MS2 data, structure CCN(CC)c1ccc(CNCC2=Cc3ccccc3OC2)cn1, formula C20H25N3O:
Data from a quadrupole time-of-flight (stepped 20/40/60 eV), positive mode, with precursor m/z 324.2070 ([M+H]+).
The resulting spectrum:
94.0658  6
95.0611  5
107.0612  11
122.0719  6
123.0922  5
134.0811  6
135.0924  23
137.1082  13
145.0656  6
148.0970  7
150.1056  27
151.1235  7
163.1239  58
165.1395  45
178.1347  11
324.2077  100
Ion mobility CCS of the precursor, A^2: 170.1
